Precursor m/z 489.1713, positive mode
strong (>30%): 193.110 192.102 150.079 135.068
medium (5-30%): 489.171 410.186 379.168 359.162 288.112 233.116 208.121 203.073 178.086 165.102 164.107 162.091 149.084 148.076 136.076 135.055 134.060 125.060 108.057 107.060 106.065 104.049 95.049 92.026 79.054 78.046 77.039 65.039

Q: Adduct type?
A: [M+H]+
Q: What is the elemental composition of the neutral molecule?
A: C22H25FN6O4S
Q: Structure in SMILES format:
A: c1ccc(NS(C)(=O)=O)c(Nc2nc(Nc3ccc(N4CCOCC4)cc3OC)ncc2F)c1
Q: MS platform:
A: Orbitrap ID-X, MSn scans merged into one pseudo-MS2
Q: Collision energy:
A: stepped or merged NCE 20/40/45/60
